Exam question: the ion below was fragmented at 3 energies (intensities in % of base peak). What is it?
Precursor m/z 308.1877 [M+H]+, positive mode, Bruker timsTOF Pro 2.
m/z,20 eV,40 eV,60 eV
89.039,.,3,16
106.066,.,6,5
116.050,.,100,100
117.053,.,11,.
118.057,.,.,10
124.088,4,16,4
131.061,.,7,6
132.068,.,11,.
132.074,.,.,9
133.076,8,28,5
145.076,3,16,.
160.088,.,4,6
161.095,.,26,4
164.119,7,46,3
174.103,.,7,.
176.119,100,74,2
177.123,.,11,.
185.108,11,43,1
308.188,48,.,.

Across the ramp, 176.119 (C10H14N3+) is the base peak at the low end and 116.050 (C8H6N+) at the high end.
Peak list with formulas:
185.108 C12H13N2+; 176.119 C10H14N3+; 164.119 C9H14N3+; 161.095 C9H11N3+; 145.076 C9H9N2+; 133.076 C8H9N2+; 132.068 C8H8N2+; 124.088 C6H10N3+
Provide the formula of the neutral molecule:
C18H21N5
Which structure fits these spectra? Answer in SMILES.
CN(C)c1ccc(C2CCCN2Cc2ccccc2C#N)nn1
